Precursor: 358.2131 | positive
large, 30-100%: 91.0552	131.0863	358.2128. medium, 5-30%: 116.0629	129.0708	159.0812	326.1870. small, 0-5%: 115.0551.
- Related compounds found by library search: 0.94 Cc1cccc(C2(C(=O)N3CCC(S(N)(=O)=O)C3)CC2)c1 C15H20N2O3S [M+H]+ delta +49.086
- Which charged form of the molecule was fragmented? [M+H]+
- Uncharged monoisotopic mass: 357.2052
- Candidate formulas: C20H27N3O3 (+1.6 ppm), C20H27F4N (-6.0 ppm), C12H28FN5O6 (+9.7 ppm); 41 CHNOPSFCl formulas within 10 ppm
- Based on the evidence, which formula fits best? C20H27N3O3
- Peak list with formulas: 159.0812 C11H11O+; 131.0863 C10H11+; 91.0552 C7H7+
- Please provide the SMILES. COCCN1C(=O)NC2CN(C(=O)C3(c4ccccc4C)CC3)CCC21
- Instrument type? Bruker timsTOF Pro 2
- Energy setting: 20/40/60 eV combined
- Collision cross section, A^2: 178.1
